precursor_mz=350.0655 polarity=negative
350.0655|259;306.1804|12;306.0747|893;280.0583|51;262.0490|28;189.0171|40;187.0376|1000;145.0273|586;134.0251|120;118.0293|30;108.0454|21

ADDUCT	[M-H]-
NEUTRAL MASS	351.0718
FORMULA	C17H12F3NO4
FRAGMENTS	306.0747 C16H11F3NO2-, 187.0376 C9H6F3O-, 145.0273 C7H4F3-, 134.0251 C7H4NO2-, 118.0293 C7H4NO-
SMILES	O=C(O)C1CN(C(=O)c2cccc(C(F)(F)F)c2)c2ccccc2O1
INSTRUMENT	Bruker timsTOF Pro 2
COLLISION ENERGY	stepped 20/40/60 eV
CCS	174.4
